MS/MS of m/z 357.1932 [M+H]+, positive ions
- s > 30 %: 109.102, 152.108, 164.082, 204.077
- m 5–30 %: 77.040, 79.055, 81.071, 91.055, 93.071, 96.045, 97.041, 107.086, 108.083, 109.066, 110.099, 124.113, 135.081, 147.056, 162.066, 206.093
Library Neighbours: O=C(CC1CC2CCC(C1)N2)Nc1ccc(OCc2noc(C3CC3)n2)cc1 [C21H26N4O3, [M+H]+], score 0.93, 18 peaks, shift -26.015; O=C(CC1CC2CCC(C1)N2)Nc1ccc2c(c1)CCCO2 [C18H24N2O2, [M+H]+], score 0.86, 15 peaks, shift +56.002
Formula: C19H24N4O3
Fragments: 204.077 C10H10N3O2+, 164.082 C8H10N3O+, 152.108 C9H14NO+, 109.102 C8H13+, 93.071 C7H9+
Smiles: C(C(=O)Nc1ccc(OCc2noc(C)n2)cc1)C1CC2CCC(C1)N2
Name: 2-{8-azabicyclo[3.2.1]octan-3-yl}-N-{4-[(5-methyl-1,2,4-oxadiazol-3-yl)methoxy]phenyl}acetamide
Instrument: Bruker timsTOF Pro 2
Collision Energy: 40 eV
Ccs: 184.5
